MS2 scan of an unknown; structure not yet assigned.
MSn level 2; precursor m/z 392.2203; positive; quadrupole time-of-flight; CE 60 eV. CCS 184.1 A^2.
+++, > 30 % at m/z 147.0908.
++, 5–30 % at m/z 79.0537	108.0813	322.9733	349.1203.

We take [M+H]+, so the intact neutral weighs 392.2203 - 1.0073 = 391.2130 Da.
Formula: C21H25N7O, +2.5 ppm, RDBE 13 (one of 56 candidates at 10 ppm).
Peak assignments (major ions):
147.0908 C9H11N2+, loss of C12H15N5O
108.0813 C7H10N+, loss of C14H16N6O
79.0537 C6H7+, loss of C15H19N7O
Candidate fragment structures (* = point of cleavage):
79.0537 *c1ccccc1
Record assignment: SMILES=CCC1CN(c2ccccc2)CCN1C(=O)NCc1cccnc1-n1cncn1; formula=C21H25N7O
